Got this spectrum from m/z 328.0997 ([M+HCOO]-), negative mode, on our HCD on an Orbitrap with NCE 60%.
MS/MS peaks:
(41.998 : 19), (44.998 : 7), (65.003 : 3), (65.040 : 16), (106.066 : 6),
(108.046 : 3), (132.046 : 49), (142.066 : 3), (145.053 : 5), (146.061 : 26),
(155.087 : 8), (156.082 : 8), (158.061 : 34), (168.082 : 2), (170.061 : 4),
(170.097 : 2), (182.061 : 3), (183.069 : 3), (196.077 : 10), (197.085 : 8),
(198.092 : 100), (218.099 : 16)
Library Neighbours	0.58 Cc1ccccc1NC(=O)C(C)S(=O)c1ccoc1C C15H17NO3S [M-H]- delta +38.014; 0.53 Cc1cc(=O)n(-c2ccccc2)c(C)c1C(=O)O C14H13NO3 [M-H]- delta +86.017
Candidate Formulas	C11H20Cl2FN3 (-1.2 ppm), C14H15F2NO3 (-1.8 ppm), C8H16F2N5O2P (+1.9 ppm), C7H15F2N7OS (-4.2 ppm), C9H13N7O4 (-5.0 ppm); 16 CHNOPSFCl formulas within 5 ppm
Formula	C14H15F2NO3
Precursor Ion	C15H16F2NO5-
Fragments	218.099 C13H13FNO-; 198.092 C13H12NO-; 196.077 C13H10NO-; 158.061 C10H8NO-; 146.061 C9H8NO-; 132.046 C8H6NO-; 65.040 C5H5-; 41.998 CNO-
Groups	carboxylic acid; amide; benzene ring
Smiles	C1CC1(C(=O)Nc1cccc(CC(=O)O)c1)C(C)(F)F
